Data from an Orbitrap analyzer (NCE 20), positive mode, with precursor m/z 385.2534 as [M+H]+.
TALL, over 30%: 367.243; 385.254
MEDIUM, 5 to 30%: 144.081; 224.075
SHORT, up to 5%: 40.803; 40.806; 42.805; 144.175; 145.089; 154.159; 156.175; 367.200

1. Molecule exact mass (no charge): 384.2447
2. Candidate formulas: C16H35F2N4O2P (-1.2 ppm), C17H35ClF2N4O (-1.6 ppm), C13H36N8OS2 (+2.0 ppm), C20H36N2O3S (+3.8 ppm), C12H32N8O6 (+4.3 ppm); 21 CHNOPSFCl formulas within 5 ppm
3. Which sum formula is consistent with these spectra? C20H36N2O3S
4. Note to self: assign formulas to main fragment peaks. 367.243 C20H35N2O2S+; 224.075 C11H14NO2S+; 144.081 C10H10N+
5. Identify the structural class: Benzenoids > Benzene and substituted derivatives > Phenylbutylamines
6. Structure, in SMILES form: CCCCCCCN(CC)CCCC(O)c1ccc(NS(C)(=O)=O)cc1
7. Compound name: Ibutilide
